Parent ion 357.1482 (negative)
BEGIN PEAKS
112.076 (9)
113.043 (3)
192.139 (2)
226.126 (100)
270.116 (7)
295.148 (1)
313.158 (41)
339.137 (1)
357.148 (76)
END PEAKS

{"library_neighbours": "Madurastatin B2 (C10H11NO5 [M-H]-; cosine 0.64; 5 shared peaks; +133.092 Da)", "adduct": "[M-H]-", "formula": "C16H26N2O5S", "fragments": "313.158 C15H25N2O3S-; 270.116 C13H20NO3S-; 226.126 C12H20NOS-; 112.076 C6H10NO-", "neutral_losses": "CO2 (carbon dioxide) to 313.158", "rdbe": "5", "class": "Organic acids and derivatives > Carboxylic acids and derivatives > Amino acids, peptides, and analogues", "smiles": "CC1(C)CC1C(=O)NC(=CCCCCSCC(N)C(=O)O)C(=O)O", "name": "Cilastatin", "instrument": "Orbitrap ID-X", "collision_energy": "NCE 20"}
